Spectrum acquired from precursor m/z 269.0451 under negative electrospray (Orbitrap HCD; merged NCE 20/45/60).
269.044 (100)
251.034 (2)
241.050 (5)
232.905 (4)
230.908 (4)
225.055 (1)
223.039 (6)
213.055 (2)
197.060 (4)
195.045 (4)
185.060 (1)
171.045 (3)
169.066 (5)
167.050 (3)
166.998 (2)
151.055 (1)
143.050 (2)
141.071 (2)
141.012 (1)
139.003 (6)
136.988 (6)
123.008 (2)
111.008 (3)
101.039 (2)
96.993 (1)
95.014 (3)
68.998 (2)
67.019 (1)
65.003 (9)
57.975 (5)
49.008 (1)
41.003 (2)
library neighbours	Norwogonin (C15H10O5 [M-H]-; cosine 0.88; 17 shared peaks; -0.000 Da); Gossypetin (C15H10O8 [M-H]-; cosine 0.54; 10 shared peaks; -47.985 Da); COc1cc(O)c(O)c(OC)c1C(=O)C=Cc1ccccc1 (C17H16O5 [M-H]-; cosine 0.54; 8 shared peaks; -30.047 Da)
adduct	[M-H]-
candidate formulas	C9H3FN10 (-0.9 ppm), C15H10O5 (-1.7 ppm), C10H19ClO2S2 (+3.2 ppm), C6H9F3N6OS (+4.9 ppm); 20 CHNOPSFCl formulas within 5 ppm
formula	C15H10O5
fragments	241.050 C14H9O4-; 223.039 C14H7O3-
neutral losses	CO (carbon monoxide) to 241.050
class	Phenylpropanoids and polyketides > Flavonoids > Flavones
np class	Shikimates and Phenylpropanoids; Flavonoids; Flavones
smiles	O=c1cc(-c2ccccc2)oc2cc(O)c(O)c(O)c12
name	baicalein
main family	Lamiaceae
